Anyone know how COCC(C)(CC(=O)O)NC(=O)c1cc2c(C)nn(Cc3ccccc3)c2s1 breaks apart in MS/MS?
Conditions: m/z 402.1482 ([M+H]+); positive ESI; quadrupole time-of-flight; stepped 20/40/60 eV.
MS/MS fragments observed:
91.0555 999 C7H7+
95.0615 25
113.0608 31 C6H9O2+
147.0274 29
165.0128 167 C7H5N2OS+
229.0804 782 C13H13N2S+
255.0591 67 C14H11N2OS+
294.0911 66 C13H16N3O3S+
402.1491 955 C20H24N3O4S+
Collision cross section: 202.7
